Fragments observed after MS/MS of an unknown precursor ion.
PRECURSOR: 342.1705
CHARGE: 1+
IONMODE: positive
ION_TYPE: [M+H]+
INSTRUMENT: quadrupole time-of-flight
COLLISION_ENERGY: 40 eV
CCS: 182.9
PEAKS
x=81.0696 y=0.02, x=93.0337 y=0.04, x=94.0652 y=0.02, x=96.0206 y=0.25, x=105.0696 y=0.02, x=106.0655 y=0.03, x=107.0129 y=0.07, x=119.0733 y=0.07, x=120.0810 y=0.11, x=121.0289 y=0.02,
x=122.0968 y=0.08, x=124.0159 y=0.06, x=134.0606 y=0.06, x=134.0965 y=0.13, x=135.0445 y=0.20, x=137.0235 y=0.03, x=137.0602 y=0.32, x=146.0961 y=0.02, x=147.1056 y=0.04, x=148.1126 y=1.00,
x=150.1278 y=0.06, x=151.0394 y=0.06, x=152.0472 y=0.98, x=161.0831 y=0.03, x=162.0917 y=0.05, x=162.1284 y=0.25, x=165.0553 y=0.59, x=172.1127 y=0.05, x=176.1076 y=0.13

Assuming [M+H]+, what neutral mass results? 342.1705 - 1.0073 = 341.1632 Da.
A 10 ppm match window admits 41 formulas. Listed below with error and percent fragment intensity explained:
C20H23NO4 +1.5 ppm, 97%
C17H24FNO5 -1.8 ppm, 98%
C13H20FN7O3 +6.0 ppm, 99%
Candidate C20H23NO4 preferred (+1.5 ppm, RDBE 10); candidates such as C13H20FN7O3 achieve the same coverage only with more heteroatom kinds.
Working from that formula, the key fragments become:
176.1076 C11H14NO+, loss of C9H10O3
165.0553 C9H9O3+, loss of C11H15NO
162.1284 C11H16N+, loss of C9H8O4
152.0472 C8H8O3+, loss of C12H16NO
148.1126 C10H14N+, loss of C10H10O4
137.0602 C8H9O2+, loss of C12H15NO2
135.0445 C8H7O2+, loss of C12H17NO2
134.0965 C9H12N+, loss of C11H12O4
96.0206 C5H4O2+, loss of C15H20NO2
Q: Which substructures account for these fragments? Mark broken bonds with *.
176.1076 *C(=O)Nc1c(CC)cccc1CC
165.0553 *COc1ccc2c(c1)OCCO2
152.0472 *Oc1ccc2c(c1)OCCO2
148.1126 *Nc1c(CC)cccc1CC
It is N-(2,6-diethylphenyl)-2-(2,3-dihydro-1,4-benzodioxin-6-yloxy)acetamide, C20H23NO4; SMILES string CCc1cccc(CC)c1NC(=O)COc1ccc2c(c1)OCCO2.
